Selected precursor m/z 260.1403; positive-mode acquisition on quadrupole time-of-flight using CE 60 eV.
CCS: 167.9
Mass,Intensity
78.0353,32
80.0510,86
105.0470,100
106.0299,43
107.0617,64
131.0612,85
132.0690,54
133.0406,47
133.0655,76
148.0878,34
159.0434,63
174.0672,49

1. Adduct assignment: [M+H]+
2. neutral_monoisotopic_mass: 259.1321
3. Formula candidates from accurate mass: C6H19ClFN7O (+2.5 ppm), C13H22ClNO2 (-3.4 ppm), C14H17N3O2 (+3.7 ppm), C11H21ClF3N (+6.0 ppm); 13 CHNOPSFCl formulas within 10 ppm
4. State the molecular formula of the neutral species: C14H17N3O2
5. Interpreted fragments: 174.0672 C9H8N3O+; 148.0878 C8H10N3+; 132.0690 C8H8N2+; 131.0612 C8H7N2+; 80.0510 C5H6N+
6. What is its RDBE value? 8
7. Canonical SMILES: Cc1n[nH]c2cc(NC(=O)C3(O)CCCC3)ccc12
